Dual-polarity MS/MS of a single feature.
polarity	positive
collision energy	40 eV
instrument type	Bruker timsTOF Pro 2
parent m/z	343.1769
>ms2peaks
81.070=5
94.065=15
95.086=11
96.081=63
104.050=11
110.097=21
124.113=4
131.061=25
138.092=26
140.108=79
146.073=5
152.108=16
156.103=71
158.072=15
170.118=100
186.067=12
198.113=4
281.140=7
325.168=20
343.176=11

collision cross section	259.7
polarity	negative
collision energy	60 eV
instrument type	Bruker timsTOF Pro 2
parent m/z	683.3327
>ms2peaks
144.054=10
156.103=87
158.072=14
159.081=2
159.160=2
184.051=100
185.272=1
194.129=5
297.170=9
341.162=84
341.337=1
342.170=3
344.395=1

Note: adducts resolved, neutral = 342.1696 from 343.1769 as [M+H]+, 342.1700 from 683.3327 as [2M-H]-.
Question: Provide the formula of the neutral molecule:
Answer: C18H22N4O3
Question: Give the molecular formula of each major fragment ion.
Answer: from the [2M-H]- precursor, 341.162 C18H21N4O3-, 184.051 C10H6N3O-, 158.072 C9H8N3-, 156.103 C8H14NO2-
Question: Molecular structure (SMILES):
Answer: O=C(O)CCC1CCCN(C(=O)Cn2cnc(-c3ccccc3)n2)C1
